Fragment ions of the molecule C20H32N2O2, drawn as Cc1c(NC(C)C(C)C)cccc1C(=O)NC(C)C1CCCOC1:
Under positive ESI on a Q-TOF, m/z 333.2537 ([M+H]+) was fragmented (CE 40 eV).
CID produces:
106.066/49
108.081/6
133.089/7
134.061/17
134.097/9
161.121/6
176.144/47
204.139/100
Ion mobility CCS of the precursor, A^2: 189.3
